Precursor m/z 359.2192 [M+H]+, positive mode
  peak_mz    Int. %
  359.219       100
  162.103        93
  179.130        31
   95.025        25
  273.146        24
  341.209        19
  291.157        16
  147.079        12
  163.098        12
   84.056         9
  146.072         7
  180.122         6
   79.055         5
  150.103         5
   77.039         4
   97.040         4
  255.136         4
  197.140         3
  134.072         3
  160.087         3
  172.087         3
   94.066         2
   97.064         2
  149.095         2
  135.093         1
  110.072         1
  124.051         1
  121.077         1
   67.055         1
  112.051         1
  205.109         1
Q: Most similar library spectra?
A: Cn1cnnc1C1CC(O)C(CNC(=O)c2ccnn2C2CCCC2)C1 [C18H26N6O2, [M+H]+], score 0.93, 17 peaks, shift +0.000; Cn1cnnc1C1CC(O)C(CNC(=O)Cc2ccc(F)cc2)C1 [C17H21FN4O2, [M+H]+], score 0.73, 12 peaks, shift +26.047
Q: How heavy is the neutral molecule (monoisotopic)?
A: 358.2117
Q: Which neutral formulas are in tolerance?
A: C18H26N6O2 (+0.6 ppm), C15H27FN6O3 (-2.6 ppm), C17H31ClN4O2 (-4.6 ppm), C15H30N6O2S (-8.9 ppm); 40 CHNOPSFCl formulas within 10 ppm
Q: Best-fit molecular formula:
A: C18H26N6O2
Q: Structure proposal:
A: Cn1cnnc1C1CC(O)C(CNC(=O)c2ccnn2CC2CCC2)C1
Q: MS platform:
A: Bruker timsTOF Pro 2
Q: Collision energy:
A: 20/40/60 eV combined
Q: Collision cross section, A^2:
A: 189.0
